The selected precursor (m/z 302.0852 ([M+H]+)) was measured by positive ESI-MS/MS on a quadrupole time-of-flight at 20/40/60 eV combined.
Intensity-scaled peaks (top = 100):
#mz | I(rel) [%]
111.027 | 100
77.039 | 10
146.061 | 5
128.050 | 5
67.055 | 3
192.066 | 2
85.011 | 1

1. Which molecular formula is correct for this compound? C16H15NO3S
2. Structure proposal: c1csc(CCOC(=O)C2CC(=O)Nc3ccccc32)c1
